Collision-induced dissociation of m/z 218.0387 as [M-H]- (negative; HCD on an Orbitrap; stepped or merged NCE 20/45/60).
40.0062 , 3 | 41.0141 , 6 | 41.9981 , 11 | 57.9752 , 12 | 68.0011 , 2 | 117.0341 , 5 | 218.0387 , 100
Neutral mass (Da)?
219.0466
Which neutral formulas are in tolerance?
C9H11ClFNO2 (-1.2 ppm), C5H9F4N3S (+2.9 ppm), C10H9N3OS (-3.0 ppm); 8 CHNOPSFCl formulas within 5 ppm
Write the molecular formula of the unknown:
C10H9N3OS
Annotated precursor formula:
C10H8N3OS-
Identify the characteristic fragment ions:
41.9981 = cyanate
Tentative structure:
CSc1nc(=O)c(-c2ccccc2)n[nH]1
